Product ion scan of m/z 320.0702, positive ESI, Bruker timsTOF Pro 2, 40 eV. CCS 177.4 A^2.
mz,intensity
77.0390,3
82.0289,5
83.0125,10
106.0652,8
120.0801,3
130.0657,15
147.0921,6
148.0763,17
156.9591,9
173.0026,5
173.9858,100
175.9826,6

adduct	[M+H]+
neutral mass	319.0627
candidate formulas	C14H13N3O4S (+0.8 ppm), C7H19ClN5O3PS (-1.7 ppm), C15H6FN7O (+3.6 ppm), C11H12ClF2N5O2 (-5.8 ppm); 72 CHNOPSFCl formulas within 10 ppm
formula	C14H13N3O4S
fragments	173.0026 C5H5N2O3S+; 147.0921 C9H11N2+; 82.0289 C4H4NO+
smiles	NS(=O)(=O)c1cc(-c2nc(CCc3ccccc3)no2)co1
